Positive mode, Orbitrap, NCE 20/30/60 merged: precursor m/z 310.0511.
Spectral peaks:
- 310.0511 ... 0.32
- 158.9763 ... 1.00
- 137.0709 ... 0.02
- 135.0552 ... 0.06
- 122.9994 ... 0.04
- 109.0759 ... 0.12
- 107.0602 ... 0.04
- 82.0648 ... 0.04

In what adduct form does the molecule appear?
[M+H]+
MONOISOTOPIC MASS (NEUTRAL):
309.0436
Assign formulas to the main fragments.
158.9763 C7H5Cl2+, 135.0552 C7H7N2O+, 122.9994 C7H4Cl+, 109.0759 C6H9N2+, 107.0602 C6H7N2+
Any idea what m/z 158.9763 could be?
C7H5Cl2+
For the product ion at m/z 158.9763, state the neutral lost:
C7H9N3O
Neutral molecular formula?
C14H13Cl2N3O
Degrees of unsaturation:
9
SMILES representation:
c1(CNC(=O)c2ncnc(C)c2C)ccc(Cl)cc1Cl
